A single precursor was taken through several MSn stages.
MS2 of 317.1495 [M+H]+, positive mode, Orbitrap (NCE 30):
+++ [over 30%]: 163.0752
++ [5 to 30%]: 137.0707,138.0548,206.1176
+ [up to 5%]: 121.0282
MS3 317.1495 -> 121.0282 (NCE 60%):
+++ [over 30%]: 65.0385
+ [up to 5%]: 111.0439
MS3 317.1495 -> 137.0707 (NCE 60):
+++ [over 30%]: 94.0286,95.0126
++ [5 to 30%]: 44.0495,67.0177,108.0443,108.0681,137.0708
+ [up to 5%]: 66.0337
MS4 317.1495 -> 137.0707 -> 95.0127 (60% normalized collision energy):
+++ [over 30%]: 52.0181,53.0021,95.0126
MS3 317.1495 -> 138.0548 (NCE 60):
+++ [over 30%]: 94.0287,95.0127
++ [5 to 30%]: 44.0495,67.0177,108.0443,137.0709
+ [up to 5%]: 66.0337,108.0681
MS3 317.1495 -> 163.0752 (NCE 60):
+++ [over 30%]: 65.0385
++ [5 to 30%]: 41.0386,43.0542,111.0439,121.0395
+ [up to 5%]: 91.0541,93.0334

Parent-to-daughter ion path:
C17H21N2O4+ -(C10H16N2O2)-> C7H5O2+
C17H21N2O4+ -(C10H12O3)-> C7H9N2O+
C17H21N2O4+ -(C10H13NO2)-> C7H8NO2+
C17H21N2O4+ -(C7H10N2O2)-> C10H11O2+
- Elemental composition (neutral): C17H20N2O4
- Compound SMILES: CCCOc1cccc(C(=O)NCCNC(=O)c2ccco2)c1
- Common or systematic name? N-{2-[(3-propoxybenzoyl)amino]ethyl}-2-furamide
